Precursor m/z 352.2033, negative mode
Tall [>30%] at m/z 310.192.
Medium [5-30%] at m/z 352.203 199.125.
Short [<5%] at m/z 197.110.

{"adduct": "[M-H]-", "neutral_mass": "353.2103", "candidate_formulas": "C21H27N3O2 (+0.7 ppm), C13H32ClN7S (-6.4 ppm), C14H32N3O5P (+7.4 ppm), C17H23N9 (+8.3 ppm), C18H31N3O2S (-8.8 ppm); 30 CHNOPSFCl formulas within 10 ppm", "formula": "C21H27N3O2", "neutral_losses": "C2H2O (ketene) to 310.192", "rdbe": "10", "name": "1-acetyl-N-[2-methyl-3-(propan-2-yl)quinolin-4-yl]piperidine-3-carboxamide", "smiles": "O=C(Nc1c(C(C)C)c(C)nc2ccccc12)C1CCCN(C(C)=O)C1", "instrument": "Bruker timsTOF Pro 2", "collision_energy": "40 eV", "ccs": "198.3"}
